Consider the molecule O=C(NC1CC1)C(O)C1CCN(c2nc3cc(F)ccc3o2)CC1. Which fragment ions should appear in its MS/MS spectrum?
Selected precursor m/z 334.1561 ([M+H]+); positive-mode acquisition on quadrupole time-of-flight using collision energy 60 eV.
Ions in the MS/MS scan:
dominant (> 30 %): 165.047 [C8H6FN2O+] | intermediate (5–30 %): 83.030; 111.025; 138.035 [C7H5FNO+]; 151.043; 153.046 [C7H6FN2O+]; 164.051 [C9H7FNO+]; 179.062 [C9H8FN2O+]; 191.062 [C10H8FN2O+]; 219.093 [C12H12FN2O+]; 231.094 [C13H12FN2O+]; 249.104 [C13H14FN2O2+]
